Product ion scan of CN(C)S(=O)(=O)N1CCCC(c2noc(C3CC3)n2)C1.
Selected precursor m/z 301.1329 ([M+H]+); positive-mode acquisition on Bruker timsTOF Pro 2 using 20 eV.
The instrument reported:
MID [5-30%]: 233.1073 [C8H17N4O2S+] 301.1337 [C12H21N4O3S+]
HIGH [above 30% of base peak]: 256.0758 [C10H14N3O3S+]
